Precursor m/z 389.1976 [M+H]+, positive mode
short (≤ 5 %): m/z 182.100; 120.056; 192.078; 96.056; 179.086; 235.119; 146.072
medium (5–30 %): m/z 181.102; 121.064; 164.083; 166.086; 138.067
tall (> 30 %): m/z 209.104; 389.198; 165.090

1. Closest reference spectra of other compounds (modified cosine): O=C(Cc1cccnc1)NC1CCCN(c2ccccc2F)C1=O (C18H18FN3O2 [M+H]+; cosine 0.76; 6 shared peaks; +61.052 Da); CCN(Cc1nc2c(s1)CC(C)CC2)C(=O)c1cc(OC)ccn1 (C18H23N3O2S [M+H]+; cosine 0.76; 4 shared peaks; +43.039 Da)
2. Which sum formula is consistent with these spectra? C23H24N4O2
3. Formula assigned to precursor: C23H25N4O2+
4. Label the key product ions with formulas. 209.104 C9H13N4O2+, 181.102 C14H13+, 164.083 C8H10N3O+, 138.067 C6H8N3O+, 120.056 C6H6N3+
5. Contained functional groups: amide; alcohol; benzene ring; pyrrolidine; pyrimidine
6. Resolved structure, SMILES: CC(NC(=O)C1CC(O)CN1c1ccncn1)c1ccc(-c2ccccc2)cc1
7. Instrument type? Bruker timsTOF Pro 2
8. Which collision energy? 40 eV
9. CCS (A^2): 194.7
